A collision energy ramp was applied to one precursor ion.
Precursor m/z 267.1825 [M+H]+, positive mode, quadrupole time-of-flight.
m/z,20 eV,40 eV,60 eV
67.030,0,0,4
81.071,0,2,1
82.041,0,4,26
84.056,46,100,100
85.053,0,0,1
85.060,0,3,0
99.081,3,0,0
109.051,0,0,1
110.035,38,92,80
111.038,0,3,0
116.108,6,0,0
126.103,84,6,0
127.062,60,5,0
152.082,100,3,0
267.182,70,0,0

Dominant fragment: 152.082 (C7H10N3O+) at low energy, 84.056 (C3H6N3+) at high energy.
- Main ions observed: 152.082 C7H10N3O+; 127.062 C4H7N4O+; 126.103 C6H12N3+; 110.035 C4H4N3O+; 84.056 C3H6N3+; 82.041 C3H4N3+
- Molecular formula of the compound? C13H22N4O2
- What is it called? 1-(4-methyloxan-4-yl)-3-[1-(propan-2-yl)-1H-pyrazol-5-yl]urea
- Top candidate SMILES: CC(C)n1nccc1NC(=O)NC1(C)CCOCC1
